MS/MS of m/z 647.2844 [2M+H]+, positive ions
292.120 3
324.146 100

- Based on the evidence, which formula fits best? C17H17N5O2
- Which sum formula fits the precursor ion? C34H35N10O4+
- Assigned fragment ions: 324.146 C17H18N5O2+
- Output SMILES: COC(C(=O)Nc1cccc(-c2nnnn2C)c1)c1ccccc1
- Instrument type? Bruker timsTOF Pro 2
- CE: 20 eV
- CCS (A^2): 244.6
